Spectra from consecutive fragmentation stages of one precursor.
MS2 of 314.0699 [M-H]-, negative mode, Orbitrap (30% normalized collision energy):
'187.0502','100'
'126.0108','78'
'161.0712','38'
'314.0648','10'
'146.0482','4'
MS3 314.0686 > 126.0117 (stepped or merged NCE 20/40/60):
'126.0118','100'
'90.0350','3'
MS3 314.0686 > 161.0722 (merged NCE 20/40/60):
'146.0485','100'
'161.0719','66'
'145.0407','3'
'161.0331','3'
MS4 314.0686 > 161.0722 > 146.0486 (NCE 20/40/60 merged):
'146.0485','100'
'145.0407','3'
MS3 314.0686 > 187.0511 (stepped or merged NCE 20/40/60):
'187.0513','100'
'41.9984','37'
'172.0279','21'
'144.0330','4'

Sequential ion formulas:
C16H13ClN3O2- -(C10H8N2O2)-> C6H5ClN-
C16H13ClN3O2- -(C7H4ClNO)-> C9H9N2O- -(CH3)-> C8H6N2O-
C16H13ClN3O2- -(C6H6ClN)-> C10H7N2O2-
Formula	C16H14ClN3O2
Smiles	CN1C(=O)Cc2cc(NC(=O)Nc3cccc(Cl)c3)ccc21
